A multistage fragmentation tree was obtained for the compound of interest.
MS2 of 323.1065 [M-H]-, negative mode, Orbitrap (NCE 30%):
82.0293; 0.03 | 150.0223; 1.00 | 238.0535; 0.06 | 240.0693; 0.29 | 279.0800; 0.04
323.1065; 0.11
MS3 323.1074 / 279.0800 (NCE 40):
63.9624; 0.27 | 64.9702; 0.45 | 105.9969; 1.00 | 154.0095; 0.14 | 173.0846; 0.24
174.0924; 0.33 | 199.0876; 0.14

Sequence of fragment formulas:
C15H19N2O4S-, minus C2H4O gives C13H15N2O3S-
{"formula": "C15H20N2O4S", "smiles": "Cc1ccc(S(=O)(=O)N2CCOCC2)cc1C(=O)NC1CC1"}
